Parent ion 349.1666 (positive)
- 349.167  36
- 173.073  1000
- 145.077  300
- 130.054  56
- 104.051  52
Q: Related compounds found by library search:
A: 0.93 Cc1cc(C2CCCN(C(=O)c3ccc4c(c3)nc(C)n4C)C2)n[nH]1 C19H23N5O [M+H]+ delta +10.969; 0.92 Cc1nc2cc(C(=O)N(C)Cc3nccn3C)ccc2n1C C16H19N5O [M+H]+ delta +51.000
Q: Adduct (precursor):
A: [M+H]+
Q: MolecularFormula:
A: C20H20N4O2
Q: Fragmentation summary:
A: 173.073 C10H9N2O+, 145.077 C9H9N2+, 130.054 C8H6N2+
Q: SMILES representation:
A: Cc1nc2cc(C(=O)Nc3ccccc3N3CCCC3=O)ccc2n1C
Q: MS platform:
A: Bruker timsTOF Pro 2
Q: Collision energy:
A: 20/40/60 eV combined
Q: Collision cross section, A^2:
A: 187.9
